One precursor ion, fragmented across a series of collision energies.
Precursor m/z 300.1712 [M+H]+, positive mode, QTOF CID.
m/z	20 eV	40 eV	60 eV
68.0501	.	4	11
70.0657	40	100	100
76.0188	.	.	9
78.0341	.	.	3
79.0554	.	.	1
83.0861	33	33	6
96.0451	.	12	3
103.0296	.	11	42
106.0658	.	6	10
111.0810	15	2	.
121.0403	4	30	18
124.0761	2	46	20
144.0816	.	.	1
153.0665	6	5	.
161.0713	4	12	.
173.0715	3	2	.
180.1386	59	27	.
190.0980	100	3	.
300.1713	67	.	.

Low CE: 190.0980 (C10H12N3O+) most intense. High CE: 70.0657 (C4H8N+) most intense.
Give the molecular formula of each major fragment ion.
190.0980 C10H12N3O+; 180.1386 C11H18NO+; 161.0713 C9H9N2O+; 124.0761 C7H10NO+; 121.0403 C6H5N2O+; 111.0810 C7H11O+; 106.0658 C7H8N+; 103.0296 C6H3N2+
Composition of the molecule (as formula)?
C17H21N3O2
What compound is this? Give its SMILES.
CC1(C)CC(C(=O)N2CCC(Oc3ccc(C#N)cn3)C2)C1
